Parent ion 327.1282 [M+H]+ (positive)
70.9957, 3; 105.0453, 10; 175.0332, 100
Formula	C17H18N4OS
Rdbe	11
Smiles	C1CN(Cc2csc(-c3ccccn3)n2)CCC1c1ncco1
Instrument	Bruker timsTOF Pro 2
Collision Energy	40 eV
Ccs	178.1
